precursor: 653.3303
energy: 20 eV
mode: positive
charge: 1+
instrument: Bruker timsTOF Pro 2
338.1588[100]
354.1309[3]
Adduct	[2M+Na]+
Neutral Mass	315.1695
Formula	C16H21N5O2
